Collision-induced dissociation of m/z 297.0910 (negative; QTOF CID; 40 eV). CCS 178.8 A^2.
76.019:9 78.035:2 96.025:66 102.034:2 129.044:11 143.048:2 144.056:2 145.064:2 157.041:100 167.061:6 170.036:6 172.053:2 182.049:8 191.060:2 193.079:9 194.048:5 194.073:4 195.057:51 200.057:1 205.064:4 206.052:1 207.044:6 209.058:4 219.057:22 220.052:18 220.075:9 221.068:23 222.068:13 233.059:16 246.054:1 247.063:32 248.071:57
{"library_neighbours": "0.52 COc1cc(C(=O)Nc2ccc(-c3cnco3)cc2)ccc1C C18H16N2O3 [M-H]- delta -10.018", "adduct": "[M-H]-", "candidate_formulas": "C16H14F4O (+0.7 ppm), C14H11FN6O (+1.5 ppm), C11H12F2N6O2 (-2.4 ppm), C16H17F3S (-6.8 ppm), C9H17F2N4O3P (-7.9 ppm); 44 CHNOPSFCl formulas within 10 ppm", "formula": "C14H11FN6O", "precursor_ion": "C14H10FN6O-", "smiles": "c1cc(Cc2nnn[nH]2)ccc1NC(=O)c1ccncc1F"}
